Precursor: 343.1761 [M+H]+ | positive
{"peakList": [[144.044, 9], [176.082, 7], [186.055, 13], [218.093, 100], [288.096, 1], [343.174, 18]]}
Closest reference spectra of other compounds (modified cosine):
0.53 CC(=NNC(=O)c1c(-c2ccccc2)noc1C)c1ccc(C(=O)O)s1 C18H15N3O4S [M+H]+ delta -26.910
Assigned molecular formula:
C18H22N4O3
Identify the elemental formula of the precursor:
C18H23N4O3+
Predicted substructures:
amide; urea; benzene ring
Write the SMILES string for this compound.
Cc1onc(-c2ccccc2)c1C(=O)NNC(=O)NC1CCCCC1
MS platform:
Orbitrap ID-X
Which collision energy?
NCE 20%
